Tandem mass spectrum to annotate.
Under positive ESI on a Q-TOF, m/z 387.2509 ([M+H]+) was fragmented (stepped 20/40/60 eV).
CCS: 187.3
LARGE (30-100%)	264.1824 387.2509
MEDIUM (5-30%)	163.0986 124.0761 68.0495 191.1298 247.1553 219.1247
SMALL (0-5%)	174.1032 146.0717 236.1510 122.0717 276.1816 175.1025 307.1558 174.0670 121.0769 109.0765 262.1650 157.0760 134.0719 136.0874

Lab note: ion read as [M+H]+, so M = 387.2509 - 1.0073 = 386.2436 Da.
Accurate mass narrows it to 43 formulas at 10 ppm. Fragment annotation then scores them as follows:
C20H30N6O2 +1.6 ppm, 99%
C15H28F2N10 -7.8 ppm, 98%
C18H29F3N6 +7.9 ppm, 99%
Fragment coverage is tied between C20H30N6O2 and C18H29F3N6; the assignment is C20H30N6O2 (+1.6 ppm, RDBE 9).
Fragment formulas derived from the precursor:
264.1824 C13H22N5O+, loss of C7H9NO
247.1553 C13H19N4O+, loss of C7H12N2O
219.1247 C11H15N4O+, loss of C9H16N2O
191.1298 C10H15N4+, loss of C10H16N2O2
174.1032 C10H12N3+, loss of C10H19N3O2
163.0986 C8H11N4+, loss of C12H20N2O2
124.0761 C7H10NO+, loss of C13H21N5O
68.0495 C4H6N+, loss of C16H25N5O2
Correct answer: CCc1onc(C)c1CNC1CCN(c2nc(C(=O)N(C)C)nc(C)c2C)C1 with formula C20H30N6O2
The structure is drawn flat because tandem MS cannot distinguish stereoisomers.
